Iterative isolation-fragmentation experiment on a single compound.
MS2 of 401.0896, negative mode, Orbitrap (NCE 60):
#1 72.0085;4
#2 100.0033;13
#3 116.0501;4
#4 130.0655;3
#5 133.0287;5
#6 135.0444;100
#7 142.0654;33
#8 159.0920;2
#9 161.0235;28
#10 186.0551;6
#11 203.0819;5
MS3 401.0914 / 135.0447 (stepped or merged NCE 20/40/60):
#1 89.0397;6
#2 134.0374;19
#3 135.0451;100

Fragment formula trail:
C20H18ClN2O5-, minus C12H11ClN2O3 gives C8H7O2-
Name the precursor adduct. [M+Cl]-. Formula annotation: C20H18N2O5. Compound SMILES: O=C(C=Cc1ccc(O)c(O)c1)NC(Cc1c[nH]c2ccccc12)C(=O)O. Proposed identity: N-Caffeoyltryptophan. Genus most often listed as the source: Coffea.
